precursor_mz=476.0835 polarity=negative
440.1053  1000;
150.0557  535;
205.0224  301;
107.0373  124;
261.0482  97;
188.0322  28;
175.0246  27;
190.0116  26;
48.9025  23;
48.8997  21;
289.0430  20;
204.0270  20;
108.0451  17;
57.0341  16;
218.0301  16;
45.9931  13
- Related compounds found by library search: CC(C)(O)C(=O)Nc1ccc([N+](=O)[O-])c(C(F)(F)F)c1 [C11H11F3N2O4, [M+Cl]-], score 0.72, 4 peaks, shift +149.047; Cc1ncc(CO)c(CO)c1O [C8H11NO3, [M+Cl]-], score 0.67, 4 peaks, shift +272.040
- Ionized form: [M+Cl]-
- Which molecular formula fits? C19H18F3N3O6
- SMILES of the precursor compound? CC(=O)Nc1ccc(OCC(C)(O)C(=O)Nc2ccc([N+](=O)[O-])c(C(F)(F)F)c2)cc1
- Any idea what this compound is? Andarine
- MS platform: Orbitrap ID-X
- Which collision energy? stepped or merged NCE 15/20/60
